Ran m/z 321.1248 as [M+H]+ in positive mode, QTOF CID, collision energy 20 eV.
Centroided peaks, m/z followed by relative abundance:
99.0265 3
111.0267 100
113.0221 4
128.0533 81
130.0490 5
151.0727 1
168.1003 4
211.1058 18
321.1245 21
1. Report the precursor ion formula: C14H20F3N2OS+
2. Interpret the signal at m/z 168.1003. C7H13F3N+
3. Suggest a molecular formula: C14H19F3N2OS
4. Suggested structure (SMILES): O=C(NCCc1cccs1)NC1CCC(C(F)(F)F)CC1
